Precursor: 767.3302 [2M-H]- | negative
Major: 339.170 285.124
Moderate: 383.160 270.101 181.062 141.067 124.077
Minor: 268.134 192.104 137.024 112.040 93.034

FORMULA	C21H24N2O5
SMILES	Cc1oc(CN(C)C(=O)C2CC(=O)N(CCc3ccccc3)C2)cc1C(=O)O
INSTRUMENT	Bruker timsTOF Pro 2
COLLISION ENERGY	60 eV
CCS	273.0
